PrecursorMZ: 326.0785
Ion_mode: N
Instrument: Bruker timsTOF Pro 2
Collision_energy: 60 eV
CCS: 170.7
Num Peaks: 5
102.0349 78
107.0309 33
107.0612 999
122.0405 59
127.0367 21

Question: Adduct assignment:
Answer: [M-H]-
Question: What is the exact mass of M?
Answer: 327.0853
Question: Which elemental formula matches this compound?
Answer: C14H15F2N3O2S
Question: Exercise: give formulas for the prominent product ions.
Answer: 107.0612 C6H7N2-, 102.0349 C7H4N-
Question: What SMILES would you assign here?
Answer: Cc1nccnc1CCNS(=O)(=O)c1ccc(C(F)F)cc1
